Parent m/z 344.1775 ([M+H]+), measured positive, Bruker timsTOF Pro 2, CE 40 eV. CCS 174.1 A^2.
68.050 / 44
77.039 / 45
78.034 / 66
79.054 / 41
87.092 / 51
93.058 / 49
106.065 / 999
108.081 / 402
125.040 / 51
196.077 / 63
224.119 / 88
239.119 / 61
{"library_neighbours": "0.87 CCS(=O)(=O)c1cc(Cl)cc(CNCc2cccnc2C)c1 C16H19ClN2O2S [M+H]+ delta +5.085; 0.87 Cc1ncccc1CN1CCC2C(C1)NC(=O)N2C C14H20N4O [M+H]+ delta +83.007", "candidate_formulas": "C19H22FN3O2 (+1.8 ppm), C16H26ClF4N (+3.6 ppm), C14H20F3N7 (-8.8 ppm), C17H21F4N3 (+8.9 ppm), C15H18FN9 (+9.6 ppm); 44 CHNOPSFCl formulas within 10 ppm", "formula": "C19H22FN3O2", "fragments": "108.081 C7H10N+; 106.065 C7H8N+; 78.034 C5H4N+", "smiles": "CC(c1cccnc1)N1CCN(C(=O)COc2ccccc2F)CC1"}
